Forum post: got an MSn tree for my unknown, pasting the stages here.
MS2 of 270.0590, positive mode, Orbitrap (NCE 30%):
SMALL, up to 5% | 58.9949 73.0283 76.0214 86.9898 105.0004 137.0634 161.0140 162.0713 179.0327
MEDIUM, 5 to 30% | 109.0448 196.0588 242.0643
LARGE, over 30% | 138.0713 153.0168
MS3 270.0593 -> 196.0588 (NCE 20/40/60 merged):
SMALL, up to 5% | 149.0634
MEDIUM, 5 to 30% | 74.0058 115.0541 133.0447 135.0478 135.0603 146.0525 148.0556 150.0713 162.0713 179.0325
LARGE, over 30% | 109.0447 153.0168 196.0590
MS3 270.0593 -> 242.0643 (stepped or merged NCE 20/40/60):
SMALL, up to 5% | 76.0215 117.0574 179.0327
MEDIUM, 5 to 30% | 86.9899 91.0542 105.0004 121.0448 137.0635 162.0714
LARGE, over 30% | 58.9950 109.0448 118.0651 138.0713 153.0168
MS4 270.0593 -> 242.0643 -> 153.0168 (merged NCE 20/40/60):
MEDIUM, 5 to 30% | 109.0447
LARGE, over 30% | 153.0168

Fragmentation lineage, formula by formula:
C12H13FNO3S+ -(C2H2O3)-> C10H11FNS+
C12H13FNO3S+ -(CO)-> C11H13FNO2S+ -(C3H7NO2)-> C8H6FS+
Precursor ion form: [M+H]+. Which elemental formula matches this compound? C12H12FNO3S. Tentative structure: O=C(O)C1CSC(Cc2ccc(F)cc2)C(=O)N1.
